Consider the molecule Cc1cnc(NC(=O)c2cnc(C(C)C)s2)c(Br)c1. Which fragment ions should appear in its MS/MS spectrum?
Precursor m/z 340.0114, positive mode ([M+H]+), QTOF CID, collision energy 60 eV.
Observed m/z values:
medium (5–30 %): 90.035 91.043 112.022 113.030 128.054 142.950 169.960
tall (> 30 %): 83.990 126.038
